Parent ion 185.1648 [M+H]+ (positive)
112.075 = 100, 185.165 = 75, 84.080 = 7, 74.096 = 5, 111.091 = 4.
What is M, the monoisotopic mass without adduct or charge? 184.1576
Give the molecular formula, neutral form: C10H20N2O
Precursor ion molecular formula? C10H21N2O+
Peak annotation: 112.075 C6H10NO+, 84.080 C5H10N+, 74.096 C4H12N+
What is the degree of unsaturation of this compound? 2
Structure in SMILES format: CCC(C)NC(=O)C1CCNCC1
Which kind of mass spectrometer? Orbitrap ID-X
Energy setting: NCE 20%
